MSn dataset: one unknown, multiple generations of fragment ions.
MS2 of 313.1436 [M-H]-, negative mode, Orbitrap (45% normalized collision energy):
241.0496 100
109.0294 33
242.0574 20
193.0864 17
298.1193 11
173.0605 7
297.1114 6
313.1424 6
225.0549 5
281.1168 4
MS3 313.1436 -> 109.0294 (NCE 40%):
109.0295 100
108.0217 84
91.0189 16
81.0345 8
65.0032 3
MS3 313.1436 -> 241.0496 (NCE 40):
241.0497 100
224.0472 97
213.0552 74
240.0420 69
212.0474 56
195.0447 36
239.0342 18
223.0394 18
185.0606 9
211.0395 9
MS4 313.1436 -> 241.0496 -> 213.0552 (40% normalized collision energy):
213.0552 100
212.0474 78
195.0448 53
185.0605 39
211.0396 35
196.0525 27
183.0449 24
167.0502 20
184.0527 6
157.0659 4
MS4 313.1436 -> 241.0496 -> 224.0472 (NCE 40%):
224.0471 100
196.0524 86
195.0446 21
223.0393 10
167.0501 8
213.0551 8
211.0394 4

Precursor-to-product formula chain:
C19H21O4- -(C13H16O2)-> C6H5O2-
C19H21O4- -(C5H12)-> C14H9O4- -(CO)-> C13H9O3-
C19H21O4- -(C5H12)-> C14H9O4- -(HO)-> C14H8O3-
Question: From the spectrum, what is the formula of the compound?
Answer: C19H22O4
Question: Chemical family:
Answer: Aryltetralin lignans
Question: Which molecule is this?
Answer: (+)-(7'S,8S,8'S)-3',4,4'-trihydroxy-5-methoxy-2,7'-cyclolignan
Question: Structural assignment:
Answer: COc1cc2c(cc1O)C(c1ccc(O)c(O)c1)C(C)C(C)C2
Question: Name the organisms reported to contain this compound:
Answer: Machilus robusta
